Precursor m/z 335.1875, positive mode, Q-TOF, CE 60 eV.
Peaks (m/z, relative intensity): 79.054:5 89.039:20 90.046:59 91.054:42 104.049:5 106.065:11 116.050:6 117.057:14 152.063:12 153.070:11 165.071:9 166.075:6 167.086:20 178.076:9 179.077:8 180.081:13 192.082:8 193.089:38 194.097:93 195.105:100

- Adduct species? [M+H]+
- Give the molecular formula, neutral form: C20H22N4O
- Proposed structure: Cc1cc(C)n(Cc2cccc(NC(C(N)=O)c3ccccc3)c2)n1
